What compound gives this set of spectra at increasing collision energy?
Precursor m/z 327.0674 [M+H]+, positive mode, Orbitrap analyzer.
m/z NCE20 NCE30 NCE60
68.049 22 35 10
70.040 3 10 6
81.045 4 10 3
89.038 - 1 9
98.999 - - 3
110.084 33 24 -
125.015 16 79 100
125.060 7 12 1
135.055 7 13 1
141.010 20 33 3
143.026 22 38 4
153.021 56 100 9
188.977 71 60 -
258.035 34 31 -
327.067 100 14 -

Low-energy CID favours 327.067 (C13H16ClN4O2S+), whereas high-energy CID favours 125.015 (C7H6Cl+).
Q: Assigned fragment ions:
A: 258.035 C11H13ClNO2S+; 188.977 C7H6ClO2S+; 125.015 C7H6Cl+; 81.045 C4H5N2+; 68.049 C4H6N+
Q: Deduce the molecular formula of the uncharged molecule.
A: C13H15ClN4O2S
Q: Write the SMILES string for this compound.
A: Cc1ccc(Cl)cc1S(=O)(=O)N1CCC(n2ccnn2)C1
